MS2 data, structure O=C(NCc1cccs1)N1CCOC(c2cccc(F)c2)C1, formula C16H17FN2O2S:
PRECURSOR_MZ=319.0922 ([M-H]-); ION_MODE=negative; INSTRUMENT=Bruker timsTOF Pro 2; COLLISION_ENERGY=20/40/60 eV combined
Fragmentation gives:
above 30% of base peak:
137.0400 / 150.0720 [C9H9FN-] / 180.0828 [C10H11FNO-]
5-30%:
124.0352 / 134.0395 [C8H5FN-] / 134.0429 / 151.0595 / 158.0586 / 160.0781
below 5%:
105.0370 / 109.0441 / 148.0613 / 160.0811 / 161.0767 / 232.0613
